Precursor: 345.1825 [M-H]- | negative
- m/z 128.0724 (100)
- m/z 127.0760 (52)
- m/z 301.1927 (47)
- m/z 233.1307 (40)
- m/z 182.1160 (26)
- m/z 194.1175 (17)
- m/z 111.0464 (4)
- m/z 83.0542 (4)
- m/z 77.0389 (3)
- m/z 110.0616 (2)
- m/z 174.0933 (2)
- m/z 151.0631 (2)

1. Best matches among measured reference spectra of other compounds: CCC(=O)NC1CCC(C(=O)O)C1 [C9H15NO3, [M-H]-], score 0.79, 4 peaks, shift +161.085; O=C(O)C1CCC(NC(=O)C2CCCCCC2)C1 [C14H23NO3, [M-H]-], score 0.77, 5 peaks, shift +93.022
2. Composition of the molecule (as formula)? C19H26N2O4
3. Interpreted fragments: 301.1927 C18H25N2O2-, 233.1307 C13H17N2O2-, 194.1175 C11H16NO2-, 128.0724 C6H10NO2-, 127.0760 C7H11O2-, 111.0464 C6H7O2-, 77.0389 C6H5-
4. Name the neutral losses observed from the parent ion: CO2 (carbon dioxide) to 301.1927
5. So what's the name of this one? 1-benzyl-3-(oxane-2-amido)piperidine-3-carboxylic acid
6. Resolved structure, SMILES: O=C(NC1(C(=O)O)CCCN(Cc2ccccc2)C1)C1CCCCO1
7. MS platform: Bruker timsTOF Pro 2
8. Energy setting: 40 eV
9. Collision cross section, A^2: 190.4
